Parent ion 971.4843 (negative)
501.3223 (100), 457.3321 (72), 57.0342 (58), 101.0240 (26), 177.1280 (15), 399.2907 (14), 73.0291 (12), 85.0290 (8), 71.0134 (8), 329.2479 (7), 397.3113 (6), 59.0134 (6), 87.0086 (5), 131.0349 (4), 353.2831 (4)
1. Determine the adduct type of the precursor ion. [M-H]-
2. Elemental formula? C48H76O20
3. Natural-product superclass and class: Terpenoids; Triterpenoids; Lupane triterpenoids
4. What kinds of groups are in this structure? carboxylic acid, ester, alcohol, glycoside, steroid-type tetracycle
5. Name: Isochiisanoside
6. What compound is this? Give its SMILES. C=C(C)C1CCC2(C(=O)OC3OC(COC4OC(CO)C(OC5OC(C)C(O)C(O)C5O)C(O)C4O)C(O)C(O)C3O)CCC3(C)C(CC(O)C4C5(C)C(CC(=O)O)OC(C)(C)C5CCC43C)C12
7. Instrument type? Orbitrap ID-X
8. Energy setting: 60% (normalized)
